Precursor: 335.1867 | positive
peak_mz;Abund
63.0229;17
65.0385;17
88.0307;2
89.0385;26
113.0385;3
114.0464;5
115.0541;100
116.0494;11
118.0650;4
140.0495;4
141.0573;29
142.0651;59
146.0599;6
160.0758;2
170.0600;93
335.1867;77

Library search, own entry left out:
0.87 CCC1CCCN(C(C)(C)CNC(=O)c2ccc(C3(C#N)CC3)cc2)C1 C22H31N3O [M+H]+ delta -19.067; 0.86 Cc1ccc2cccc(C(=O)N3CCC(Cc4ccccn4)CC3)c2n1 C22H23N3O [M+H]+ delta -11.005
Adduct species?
[M+H]+
What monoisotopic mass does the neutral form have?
334.1794
Formula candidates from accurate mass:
C20H22N4O (+0.2 ppm), C12H23F5N4O (+0.7 ppm), C17H23FN4O2 (-3.2 ppm), C13H19FN10 (+4.8 ppm); 17 CHNOPSFCl formulas within 5 ppm
Identify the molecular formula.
C20H22N4O
Interpreted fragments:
170.0600 C11H8NO+; 146.0599 C9H8NO+; 142.0651 C10H8N+; 141.0573 C10H7N+; 116.0494 C8H6N+; 89.0385 C7H5+; 65.0385 C5H5+; 63.0229 C5H3+
Proposed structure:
Cn1cncc1C1CCN(C(=O)c2ccc(-n3cccc3)cc2)CC1
Which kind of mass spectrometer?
Orbitrap ID-X, MSn scans merged into one pseudo-MS2
Collision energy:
stepped or merged NCE 20/40/45/60
